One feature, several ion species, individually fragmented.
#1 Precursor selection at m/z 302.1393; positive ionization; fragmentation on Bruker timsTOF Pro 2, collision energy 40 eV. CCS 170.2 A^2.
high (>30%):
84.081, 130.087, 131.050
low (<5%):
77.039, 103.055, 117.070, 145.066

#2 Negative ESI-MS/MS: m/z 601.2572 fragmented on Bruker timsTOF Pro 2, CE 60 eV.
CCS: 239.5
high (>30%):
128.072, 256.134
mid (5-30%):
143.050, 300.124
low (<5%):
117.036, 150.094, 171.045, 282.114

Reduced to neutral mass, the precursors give 301.1320 from 302.1393 as [M+H]+; 301.1322 from 601.2572 as [2M-H]-.
1. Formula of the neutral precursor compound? C17H19NO4
2. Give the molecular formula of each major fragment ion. from the [M+H]+ precursor, 131.050 C9H7O+, 130.087 C6H12NO2+, 84.081 C5H10N+
3. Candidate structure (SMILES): C1CCC(C(=O)O)N(C(=O)CCc2cc3ccccc3o2)C1
